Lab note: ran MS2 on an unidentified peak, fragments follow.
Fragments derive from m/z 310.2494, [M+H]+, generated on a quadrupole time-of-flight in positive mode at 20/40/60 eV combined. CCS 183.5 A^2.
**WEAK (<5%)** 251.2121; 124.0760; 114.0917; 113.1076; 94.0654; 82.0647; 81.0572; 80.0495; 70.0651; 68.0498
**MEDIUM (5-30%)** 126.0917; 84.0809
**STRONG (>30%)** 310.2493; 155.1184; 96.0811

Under [M+H]+, neutral M equals 310.2494 - 1.0073 = 309.2421 Da.
Candidates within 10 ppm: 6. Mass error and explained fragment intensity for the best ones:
C10H31N9S -0.6 ppm, 7%
C17H31N3O2 +1.6 ppm, 99%
C10H28FN9O +6.6 ppm, 11%
C15H30F3N3 +9.5 ppm, 7%
Formula C17H31N3O2 matches the most product ion signal (+1.6 ppm, 4 rings plus double bonds).
Formulas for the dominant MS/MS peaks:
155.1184 C8H15N2O+, loss of C9H17NO
126.0917 C7H12NO+, loss of C10H20N2O
114.0917 C6H12NO+, loss of C11H20N2O
96.0811 C6H10N+, loss of C11H22N2O2
84.0809 C5H10N+, loss of C12H22N2O2; tetrahydropyridinium (piperidine type)
Observed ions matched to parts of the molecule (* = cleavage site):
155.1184 *CN1CCCC(NC(C)=O)C1
96.0811 *CN1CCCC(*)C1
84.0809 *C1CCCN(*)C1
Assigned: 2-(3-acetamidopiperidin-1-yl)-N-methyl-N-(4-methylcyclohexyl)acetamide / C17H31N3O2 / CC(=O)NC1CCCN(CC(=O)N(C)C2CCC(C)CC2)C1
